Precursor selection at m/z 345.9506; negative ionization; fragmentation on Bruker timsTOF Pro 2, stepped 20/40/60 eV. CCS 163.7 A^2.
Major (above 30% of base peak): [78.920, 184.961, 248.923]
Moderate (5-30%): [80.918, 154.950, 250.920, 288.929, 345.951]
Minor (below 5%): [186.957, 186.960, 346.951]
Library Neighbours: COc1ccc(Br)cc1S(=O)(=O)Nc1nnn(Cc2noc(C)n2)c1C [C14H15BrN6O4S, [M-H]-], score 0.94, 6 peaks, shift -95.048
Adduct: [M-H]-
Neutral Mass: 346.9575
Formula: C10H10BrN3O4S
Precursor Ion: C10H9BrN3O4S-
Fragments: 248.923 C7H6BrO3S-, 184.961 C7H6BrO-, 78.920 Br-
Groups: methoxy; sulfonamide; benzene ring; aryl bromide
Smiles: COc1ccc(Br)cc1S(=O)(=O)Nc1noc(C)n1
